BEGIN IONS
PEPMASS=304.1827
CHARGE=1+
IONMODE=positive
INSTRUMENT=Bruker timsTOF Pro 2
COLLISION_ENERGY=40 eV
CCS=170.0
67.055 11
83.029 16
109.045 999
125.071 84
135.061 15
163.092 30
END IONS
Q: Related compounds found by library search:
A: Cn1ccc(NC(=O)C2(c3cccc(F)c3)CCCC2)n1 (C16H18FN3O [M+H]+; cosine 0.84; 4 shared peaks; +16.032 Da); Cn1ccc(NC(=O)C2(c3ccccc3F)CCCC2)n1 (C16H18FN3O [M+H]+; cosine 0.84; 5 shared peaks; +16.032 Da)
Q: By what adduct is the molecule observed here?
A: [M+H]+
Q: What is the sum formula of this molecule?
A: C17H22FN3O
Q: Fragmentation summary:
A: 125.071 C6H9N2O+; 109.045 C7H6F+
Q: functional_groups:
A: alcohol; secondary amine; benzene ring; pyrazole; aryl fluoride
Q: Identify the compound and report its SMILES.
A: OC(CNC(c1ccc(F)cc1)C1CCC1)Cn1cccn1
